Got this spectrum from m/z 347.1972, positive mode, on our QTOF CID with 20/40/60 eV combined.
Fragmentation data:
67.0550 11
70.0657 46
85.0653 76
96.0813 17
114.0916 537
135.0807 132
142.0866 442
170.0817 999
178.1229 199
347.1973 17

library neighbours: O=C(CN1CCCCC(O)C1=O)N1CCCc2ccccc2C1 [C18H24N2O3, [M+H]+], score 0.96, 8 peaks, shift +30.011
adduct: [M+H]+
formula: C19H26N2O4
smiles: COc1ccc2c(c1)N(C(=O)CN1CCCCC(O)C1=O)CCCC2
